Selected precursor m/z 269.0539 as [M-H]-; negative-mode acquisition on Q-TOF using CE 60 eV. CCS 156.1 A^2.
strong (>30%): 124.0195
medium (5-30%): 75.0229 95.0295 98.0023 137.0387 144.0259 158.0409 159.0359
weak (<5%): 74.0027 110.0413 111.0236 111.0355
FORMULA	C12H9F3N2O2
SMILES	Cc1nn(-c2cccc(F)c2)c(C(F)F)c1C(=O)O
